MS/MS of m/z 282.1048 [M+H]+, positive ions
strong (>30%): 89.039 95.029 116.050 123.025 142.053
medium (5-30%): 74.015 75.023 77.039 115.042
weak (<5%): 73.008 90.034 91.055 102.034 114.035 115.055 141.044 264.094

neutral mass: 281.0964
candidate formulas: C10H20ClN3O2S (+3.7 ppm), C16H12FN3O (+3.9 ppm), C7H15F4N3O4 (-8.3 ppm); 25 CHNOPSFCl formulas within 10 ppm
formula: C16H12FN3O
fragments: 123.025 C7H4FO+, 95.029 C6H4F+, 89.039 C7H5+, 77.039 C6H5+, 75.023 C6H3+
smiles: O=C(Nc1ccn(-c2ccccc2)n1)c1ccccc1F
instrument: Bruker timsTOF Pro 2
collision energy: 60 eV
ccs: 162.8
